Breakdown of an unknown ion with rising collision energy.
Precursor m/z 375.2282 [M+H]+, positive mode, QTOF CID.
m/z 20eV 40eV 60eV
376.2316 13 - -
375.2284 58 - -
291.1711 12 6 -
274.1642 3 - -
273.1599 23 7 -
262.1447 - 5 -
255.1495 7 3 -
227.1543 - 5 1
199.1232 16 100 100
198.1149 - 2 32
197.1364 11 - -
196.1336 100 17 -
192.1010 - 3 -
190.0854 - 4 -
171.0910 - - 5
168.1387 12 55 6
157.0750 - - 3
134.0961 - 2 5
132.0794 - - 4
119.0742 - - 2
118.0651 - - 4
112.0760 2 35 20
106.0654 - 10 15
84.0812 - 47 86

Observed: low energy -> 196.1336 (C11H18NO2+) base peak; high energy -> 199.1232 (C13H15N2+) base peak.
Question: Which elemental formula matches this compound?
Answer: C21H30N2O4
Question: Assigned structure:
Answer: C1CCC(C(=O)Nc2ccc(CC(C)C(=O)O)cc2)CN1C(=O)C(C)(C)C
